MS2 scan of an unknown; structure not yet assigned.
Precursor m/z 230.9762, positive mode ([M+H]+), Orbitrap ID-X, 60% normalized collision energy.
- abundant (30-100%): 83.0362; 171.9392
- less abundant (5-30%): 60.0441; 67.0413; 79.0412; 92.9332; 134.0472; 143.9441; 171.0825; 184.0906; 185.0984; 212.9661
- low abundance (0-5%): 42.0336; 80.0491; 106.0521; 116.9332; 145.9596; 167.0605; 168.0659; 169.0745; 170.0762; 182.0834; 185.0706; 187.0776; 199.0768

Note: [M+H]+ assumed; M = 230.9762 - 1.0073 = 229.9689 Da.
The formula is C7H7BrN2O2 (-0.7 ppm, RDBE 5).
What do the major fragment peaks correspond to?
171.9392 C5H3BrNO+, loss of C2H5NO
143.9441 C4H3BrN+, loss of C3H5NO2
134.0472 C7H6N2O+, loss of BrH2O
67.0413 C4H5N+, loss of C3H3BrNO2
60.0441 C2H6NO+, loss of C5H2BrNO
Observed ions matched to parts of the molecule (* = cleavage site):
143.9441 *c1cc(Br)cn1*
134.0472 *c1cc2n(c1)C(*)CNC2=O
60.0441 *NCC(*)O
Ontology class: Organic acids and derivatives / Carboxylic acids and derivatives
Spectrum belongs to Mukanadin C (C7H7BrN2O2); structure given as O=C1NCC(O)n2cc(Br)cc21.
